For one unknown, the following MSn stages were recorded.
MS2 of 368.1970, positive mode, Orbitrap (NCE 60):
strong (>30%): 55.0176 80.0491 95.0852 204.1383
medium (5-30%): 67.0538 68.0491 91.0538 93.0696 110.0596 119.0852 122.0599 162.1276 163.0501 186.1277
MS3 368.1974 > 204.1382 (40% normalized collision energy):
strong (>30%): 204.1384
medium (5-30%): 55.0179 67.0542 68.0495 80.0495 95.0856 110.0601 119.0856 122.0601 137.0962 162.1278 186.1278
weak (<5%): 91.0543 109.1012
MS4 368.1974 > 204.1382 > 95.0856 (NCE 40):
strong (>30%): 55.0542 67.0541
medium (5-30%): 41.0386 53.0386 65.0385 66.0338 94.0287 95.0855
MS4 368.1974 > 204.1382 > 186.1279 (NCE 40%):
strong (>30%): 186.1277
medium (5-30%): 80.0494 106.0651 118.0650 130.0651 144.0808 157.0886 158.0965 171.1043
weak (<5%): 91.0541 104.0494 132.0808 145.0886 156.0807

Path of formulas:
C21H26N3O3+ -(C8H8N2O2)-> C13H18NO+ -(C6H7NO)-> C7H11+
C21H26N3O3+ -(C8H8N2O2)-> C13H18NO+ -(H2O)-> C13H16N+
Precursor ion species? [M+H]+. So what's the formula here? C21H25N3O3. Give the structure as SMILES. O=C(CC1(Cn2cccc2)CCCCC1)Nc1ccc2c(c1)OCC(=O)N2.
